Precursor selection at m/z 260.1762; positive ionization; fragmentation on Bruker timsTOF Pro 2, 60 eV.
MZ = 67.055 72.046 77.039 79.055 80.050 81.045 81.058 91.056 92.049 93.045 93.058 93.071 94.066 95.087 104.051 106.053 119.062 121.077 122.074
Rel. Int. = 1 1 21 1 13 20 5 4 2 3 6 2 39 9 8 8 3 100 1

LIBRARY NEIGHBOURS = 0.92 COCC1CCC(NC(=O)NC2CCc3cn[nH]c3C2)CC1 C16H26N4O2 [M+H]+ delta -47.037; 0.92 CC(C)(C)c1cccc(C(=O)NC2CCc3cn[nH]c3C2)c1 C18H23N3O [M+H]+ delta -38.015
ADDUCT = [M+H]+
FORMULA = C15H21N3O
PRECURSOR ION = C15H22N3O+
FRAGMENTS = 121.077 C7H9N2+; 94.066 C6H8N+; 81.045 C4H5N2+; 80.050 C5H6N+; 77.039 C6H5+
SMILES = O=C(NCCC1=CCCC1)C1CCc2cn[nH]c2C1
